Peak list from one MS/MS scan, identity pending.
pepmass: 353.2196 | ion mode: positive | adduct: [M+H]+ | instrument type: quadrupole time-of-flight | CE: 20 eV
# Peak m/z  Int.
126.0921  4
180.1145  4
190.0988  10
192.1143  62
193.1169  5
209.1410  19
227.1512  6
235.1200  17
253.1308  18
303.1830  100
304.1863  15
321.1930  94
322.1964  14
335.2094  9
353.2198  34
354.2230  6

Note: [M+H]+ assumed; M = 353.2196 - 1.0073 = 352.2123 Da.
Mass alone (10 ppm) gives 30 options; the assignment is C17H28N4O4, error +3.6 ppm, RDBE 6.
Formulas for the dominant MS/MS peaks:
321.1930 C16H25N4O3+, loss of methanol (CH4O)
303.1830 C16H23N4O2+, loss of CH6O2
253.1308 C11H17N4O3+, loss of C6H12O
209.1410 C10H17N4O+, loss of C7H12O3
192.1143 C10H14N3O+, loss of C7H15NO3
Bond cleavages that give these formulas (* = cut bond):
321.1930 *CC1(CC(=O)NCC2CC(c3nn(C)c(=O)n3C)CC2O)CC1
303.1830 *CC1(CC(=O)NCC2CC(c3nn(C)c(=O)n3C)CC2*)CC1
253.1308 *C(=O)NCC1CC(c2nn(C)c(=O)n2C)CC1O
209.1410 *NCC1CC(c2nn(C)c(=O)n2C)CC1*
Hence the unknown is COCC1(CC(=O)NCC2CC(c3nn(C)c(=O)n3C)CC2O)CC1, corresponding to C17H28N4O4.
